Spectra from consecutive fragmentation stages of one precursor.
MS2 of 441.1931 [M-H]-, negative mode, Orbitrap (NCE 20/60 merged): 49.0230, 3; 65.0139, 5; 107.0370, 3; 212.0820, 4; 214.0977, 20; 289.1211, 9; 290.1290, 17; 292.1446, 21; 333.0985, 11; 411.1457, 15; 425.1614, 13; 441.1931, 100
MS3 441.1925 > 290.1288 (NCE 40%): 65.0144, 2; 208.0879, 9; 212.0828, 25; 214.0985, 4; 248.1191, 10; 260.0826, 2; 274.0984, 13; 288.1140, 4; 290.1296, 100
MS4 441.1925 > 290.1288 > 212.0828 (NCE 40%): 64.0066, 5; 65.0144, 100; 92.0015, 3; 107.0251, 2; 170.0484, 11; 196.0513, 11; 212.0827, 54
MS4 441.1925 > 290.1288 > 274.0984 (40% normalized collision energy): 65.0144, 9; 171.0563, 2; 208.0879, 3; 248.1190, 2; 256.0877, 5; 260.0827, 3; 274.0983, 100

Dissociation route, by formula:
C26H25N4O3- -(C8H9NO2)-> C18H16N3O- -(C6H6)-> C12H10N3O-
C26H25N4O3- -(C8H9NO2)-> C18H16N3O- -(CH4)-> C17H12N3O-
Which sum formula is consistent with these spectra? C26H26N4O3. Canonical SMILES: COc1cccc(NC(=O)c2cnn3c2NC2=C(C(=O)CC(C)(C)C2)C3c2ccccc2)c1.
